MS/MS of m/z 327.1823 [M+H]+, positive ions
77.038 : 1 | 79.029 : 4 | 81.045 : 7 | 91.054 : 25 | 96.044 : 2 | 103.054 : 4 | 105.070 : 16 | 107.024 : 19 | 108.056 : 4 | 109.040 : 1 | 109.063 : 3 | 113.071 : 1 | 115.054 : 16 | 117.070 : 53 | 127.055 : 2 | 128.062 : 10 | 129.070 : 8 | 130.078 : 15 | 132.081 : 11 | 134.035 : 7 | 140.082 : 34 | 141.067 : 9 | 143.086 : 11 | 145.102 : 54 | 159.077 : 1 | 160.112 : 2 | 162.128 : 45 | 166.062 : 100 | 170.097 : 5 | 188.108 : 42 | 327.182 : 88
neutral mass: 326.1743
formula: C18H22N4O2
precursor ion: C18H23N4O2+
diagnostic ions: 91.054 = benzyl/tropylium
smiles: CCC1c2ccccc2CCN1C(=O)Nc1cc(COC)ncn1
name: 1-ethyl-N-[6-(methoxymethyl)pyrimidin-4-yl]-1,2,3,4-tetrahydroisoquinoline-2-carboxamide
instrument: Bruker timsTOF Pro 2
collision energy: stepped 20/40/60 eV
ccs: 184.7
